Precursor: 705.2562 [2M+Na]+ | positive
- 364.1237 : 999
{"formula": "C19H17F2N3O", "fragments": "364.1237 C19H17F2N3NaO+", "instrument": "Bruker timsTOF Pro 2", "collision_energy": "20 eV", "ccs": "263.6"}
